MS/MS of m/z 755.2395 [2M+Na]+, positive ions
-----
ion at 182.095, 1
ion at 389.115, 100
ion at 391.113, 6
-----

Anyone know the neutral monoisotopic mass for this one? 366.1247
Deduce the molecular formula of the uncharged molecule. C20H19ClN4O
Formula, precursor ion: C40H38Cl2N8NaO2+
Instrument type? Bruker timsTOF Pro 2
Which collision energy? 60 eV
Collision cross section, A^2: 290.3
